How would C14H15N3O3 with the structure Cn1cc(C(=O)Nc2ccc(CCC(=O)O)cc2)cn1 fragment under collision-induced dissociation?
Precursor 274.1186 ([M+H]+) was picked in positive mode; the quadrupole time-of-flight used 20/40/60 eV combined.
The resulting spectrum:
+ (<5%): m/z 91.055 [C7H7+] 82.029
++ (5-30%): m/z 274.119 [C14H16N3O3+] 256.108 [C14H14N3O2+]
+++ (>30%): m/z 214.098 [C12H12N3O+] 109.040 [C5H5N2O+]
